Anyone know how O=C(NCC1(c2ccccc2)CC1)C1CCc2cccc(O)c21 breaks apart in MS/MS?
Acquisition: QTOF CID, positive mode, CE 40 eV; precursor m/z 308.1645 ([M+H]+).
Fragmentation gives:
<x>133.0653 148.1124 91.0547 105.0704 131.0860 103.0548 106.0680 129.0700 116.0622 115.0548 77.0392 119.0736</x>
<y>100 23 23 20 19 13 5 4 4 3 2 2</y>
